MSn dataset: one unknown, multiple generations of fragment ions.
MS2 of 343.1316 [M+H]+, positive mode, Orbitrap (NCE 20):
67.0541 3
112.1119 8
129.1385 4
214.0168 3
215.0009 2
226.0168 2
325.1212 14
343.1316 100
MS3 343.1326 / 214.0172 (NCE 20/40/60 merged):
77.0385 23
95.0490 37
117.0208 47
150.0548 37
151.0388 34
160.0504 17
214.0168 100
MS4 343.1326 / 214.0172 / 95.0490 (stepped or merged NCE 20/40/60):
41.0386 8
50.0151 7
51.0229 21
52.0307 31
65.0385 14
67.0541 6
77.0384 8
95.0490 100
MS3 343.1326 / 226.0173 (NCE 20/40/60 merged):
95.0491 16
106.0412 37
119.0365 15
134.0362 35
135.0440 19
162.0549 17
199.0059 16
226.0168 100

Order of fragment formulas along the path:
C15H23N2O5S+, minus C7H15NO gives C8H8NO4S+, minus C2HNO3S gives C6H7O+
C15H23N2O5S+, minus C6H15NO gives C9H8NO4S+
Formula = C15H22N2O5S
Smiles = COc1ccc(C(=O)O)c(S(=O)(=O)NCC2CC(N(C)C)C2)c1
